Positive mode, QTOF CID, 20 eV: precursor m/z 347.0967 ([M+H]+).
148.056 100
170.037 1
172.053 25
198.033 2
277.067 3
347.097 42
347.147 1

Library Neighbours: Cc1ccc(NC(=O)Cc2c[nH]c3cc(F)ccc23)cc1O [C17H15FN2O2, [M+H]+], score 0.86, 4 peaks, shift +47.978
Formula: C18H16ClFN2O2
Precursor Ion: C18H17ClFN2O2+
Fragments: 148.056 C9H7FN+
Smiles: COc1ccc(N(C)C(=O)Cc2c[nH]c3cc(F)ccc23)cc1Cl
